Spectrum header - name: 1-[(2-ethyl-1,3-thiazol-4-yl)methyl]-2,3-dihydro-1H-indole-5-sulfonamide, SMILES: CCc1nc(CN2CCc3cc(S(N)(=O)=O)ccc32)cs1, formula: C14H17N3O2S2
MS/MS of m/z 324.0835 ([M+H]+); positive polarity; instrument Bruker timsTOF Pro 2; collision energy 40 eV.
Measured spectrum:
mz,intensity
70.9953,402
117.0572,22
118.0651,152
126.0376,999
128.0334,54
134.0607,110
156.0816,25
188.0522,21
204.0483,110
228.0713,20
243.0952,133
244.1019,79
259.0908,55
Collision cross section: 176.3
